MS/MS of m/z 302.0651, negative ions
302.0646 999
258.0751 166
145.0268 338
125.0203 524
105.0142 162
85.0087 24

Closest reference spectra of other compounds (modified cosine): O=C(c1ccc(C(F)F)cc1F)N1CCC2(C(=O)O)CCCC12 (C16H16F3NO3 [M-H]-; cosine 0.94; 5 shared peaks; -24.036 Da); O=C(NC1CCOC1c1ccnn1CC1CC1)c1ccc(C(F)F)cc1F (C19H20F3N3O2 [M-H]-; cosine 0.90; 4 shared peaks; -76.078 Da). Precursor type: [M-H]-. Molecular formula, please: C13H12F3NO4. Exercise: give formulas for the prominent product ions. 258.0751 C12H11F3NO2-; 145.0268 C7H4F3-; 125.0203 C7H3F2-. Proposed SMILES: c1ccc(C(=O)N2CCOC(C(=O)O)C2)c(F)c1C(F)F. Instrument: Bruker timsTOF Pro 2. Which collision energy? stepped 20/40/60 eV. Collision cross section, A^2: 227.6.
